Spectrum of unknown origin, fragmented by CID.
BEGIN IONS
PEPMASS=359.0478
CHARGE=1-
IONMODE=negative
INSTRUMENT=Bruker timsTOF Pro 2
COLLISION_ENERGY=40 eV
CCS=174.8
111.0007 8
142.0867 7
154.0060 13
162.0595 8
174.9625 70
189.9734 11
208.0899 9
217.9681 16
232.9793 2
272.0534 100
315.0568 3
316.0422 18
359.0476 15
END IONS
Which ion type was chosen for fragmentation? [M-H]-. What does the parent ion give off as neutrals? CHNO (isocyanic acid) to 316.0422. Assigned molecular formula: C14H17ClN2O5S. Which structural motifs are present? carboxylic acid, amide, sulfonamide, benzene ring, piperidine, aryl chloride. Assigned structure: NC(=O)c1cc(Cl)cc(S(=O)(=O)N2CCCC(CC(=O)O)C2)c1.
